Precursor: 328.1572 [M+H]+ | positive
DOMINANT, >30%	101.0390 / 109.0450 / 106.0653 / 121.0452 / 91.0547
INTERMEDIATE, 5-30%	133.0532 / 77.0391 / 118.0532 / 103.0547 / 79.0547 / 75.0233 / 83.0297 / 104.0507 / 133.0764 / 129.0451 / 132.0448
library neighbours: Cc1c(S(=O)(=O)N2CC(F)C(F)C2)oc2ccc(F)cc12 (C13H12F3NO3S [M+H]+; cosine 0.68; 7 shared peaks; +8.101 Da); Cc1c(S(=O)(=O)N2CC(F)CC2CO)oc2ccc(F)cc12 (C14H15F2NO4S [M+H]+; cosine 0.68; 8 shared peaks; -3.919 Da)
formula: C17H18FN5O
diagnostic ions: 109.0450 = fluorobenzyl, 91.0547 = benzyl/tropylium, 77.0391 = phenyl
groups: methoxy; benzene ring; aryl fluoride
smiles: COC(CNc1nnnn1-c1ccc(C)cc1)c1ccc(F)cc1
instrument: Bruker timsTOF Pro 2
collision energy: 60 eV
ccs: 178.9
